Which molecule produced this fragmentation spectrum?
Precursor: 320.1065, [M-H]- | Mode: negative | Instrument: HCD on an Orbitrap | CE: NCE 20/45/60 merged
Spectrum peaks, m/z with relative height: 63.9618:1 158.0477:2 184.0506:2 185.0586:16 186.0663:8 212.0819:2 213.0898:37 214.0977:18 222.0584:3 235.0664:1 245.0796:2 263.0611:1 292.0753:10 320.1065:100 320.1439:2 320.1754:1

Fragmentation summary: 292.0753 C13H14N3O3S-, 214.0977 C12H12N3O-, 213.0898 C12H11N3O-, 186.0663 C10H8N3O-, 185.0586 C10H7N3O-. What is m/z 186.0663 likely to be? C10H8N3O-. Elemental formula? C15H19N3O3S. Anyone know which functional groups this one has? aniline nitrogen, sulfonamide, benzene ring. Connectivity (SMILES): CCCS(=O)(=O)Nc1cccc(-c2ccc(OCC)nn2)c1.
